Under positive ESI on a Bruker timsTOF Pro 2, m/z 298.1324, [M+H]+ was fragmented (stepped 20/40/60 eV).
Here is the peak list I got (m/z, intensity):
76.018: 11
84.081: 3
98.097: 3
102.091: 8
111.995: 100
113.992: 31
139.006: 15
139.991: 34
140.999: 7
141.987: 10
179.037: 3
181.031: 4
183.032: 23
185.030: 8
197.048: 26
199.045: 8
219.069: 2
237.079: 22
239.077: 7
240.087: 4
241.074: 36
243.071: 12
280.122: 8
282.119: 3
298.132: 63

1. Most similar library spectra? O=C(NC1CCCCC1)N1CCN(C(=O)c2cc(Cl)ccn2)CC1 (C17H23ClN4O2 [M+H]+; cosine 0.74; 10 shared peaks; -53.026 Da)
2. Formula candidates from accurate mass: C14H20ClN3O2 (+2.4 ppm), C10H13F2N9 (-3.6 ppm), C12H24FNO2S2 (+6.3 ppm), C7H14F3N9O (-7.5 ppm), C11H24ClN3O2S (-8.9 ppm); 28 CHNOPSFCl formulas within 10 ppm
3. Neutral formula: C14H20ClN3O2
4. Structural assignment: CC1CN(C(=O)c2ccc(Cl)cn2)CC(C)N1CCO
